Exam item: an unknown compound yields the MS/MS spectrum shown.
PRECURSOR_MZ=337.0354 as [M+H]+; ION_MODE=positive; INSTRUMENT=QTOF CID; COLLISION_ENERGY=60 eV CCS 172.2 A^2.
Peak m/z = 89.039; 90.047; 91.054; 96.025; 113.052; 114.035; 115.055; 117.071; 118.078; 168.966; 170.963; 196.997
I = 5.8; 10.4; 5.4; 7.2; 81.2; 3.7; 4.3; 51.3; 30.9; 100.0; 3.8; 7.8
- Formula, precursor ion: C15H15BrFN2O+
- Formula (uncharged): C15H14BrFN2O
- Substructures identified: amide; benzene ring; pyridine; aryl fluoride; aryl bromide
- Structure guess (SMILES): CC(C)(C(=O)Nc1ccncc1F)c1cccc(Br)c1
